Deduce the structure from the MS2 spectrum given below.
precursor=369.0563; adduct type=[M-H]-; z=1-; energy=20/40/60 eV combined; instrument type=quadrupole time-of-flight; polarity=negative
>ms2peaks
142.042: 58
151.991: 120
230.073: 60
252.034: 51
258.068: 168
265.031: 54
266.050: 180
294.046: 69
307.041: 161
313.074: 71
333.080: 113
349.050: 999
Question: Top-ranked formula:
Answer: C18H12ClFN4O2
Question: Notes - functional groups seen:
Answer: amide, benzene ring, imidazole, aryl fluoride, aryl chloride
Question: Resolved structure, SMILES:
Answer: Cc1onc(-c2c(F)cccc2Cl)c1C(=O)Nc1nc2ccccc2[nH]1
Question: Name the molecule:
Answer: N-(1H-1,3-benzodiazol-2-yl)-3-(2-chloro-6-fluorophenyl)-5-methyl-1,2-oxazole-4-carboxamide
